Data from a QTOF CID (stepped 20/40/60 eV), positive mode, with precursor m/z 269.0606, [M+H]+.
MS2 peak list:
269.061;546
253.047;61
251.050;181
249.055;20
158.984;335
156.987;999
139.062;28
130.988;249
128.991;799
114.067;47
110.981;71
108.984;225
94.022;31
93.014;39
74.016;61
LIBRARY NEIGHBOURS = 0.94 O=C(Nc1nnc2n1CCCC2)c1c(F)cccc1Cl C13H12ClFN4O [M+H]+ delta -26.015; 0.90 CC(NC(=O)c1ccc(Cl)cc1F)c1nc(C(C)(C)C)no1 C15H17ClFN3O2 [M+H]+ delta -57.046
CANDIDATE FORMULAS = C8H11ClF2N4O2 (-2.0 ppm), C11H10ClFN4O (+2.3 ppm), C9H6F2N6O2 (+4.8 ppm), C8H8N6O5 (-8.6 ppm); 39 CHNOPSFCl formulas within 10 ppm
FORMULA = C11H10ClFN4O
PRECURSOR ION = C11H11ClFN4O+
RDBE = 8
NAME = 3-chloro-N-(1,3-dimethyl-1H-1,2,4-triazol-5-yl)-4-fluorobenzamide
SMILES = Cc1nc(NC(=O)c2ccc(F)c(Cl)c2)n(C)n1
